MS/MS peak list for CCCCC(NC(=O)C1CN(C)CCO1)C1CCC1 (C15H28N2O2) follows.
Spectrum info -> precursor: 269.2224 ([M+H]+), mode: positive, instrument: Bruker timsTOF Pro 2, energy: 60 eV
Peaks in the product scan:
* 69.070 87 (C5H9+)
* 70.065 766 (C4H8N+)
* 72.081 321 (C4H10N+)
* 82.065 33 (C5H8N+)
* 83.086 33 (C6H11+)
* 85.052 66 (C4H7NO+)
* 100.076 1000 (C5H10NO+)
Collision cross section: 178.5
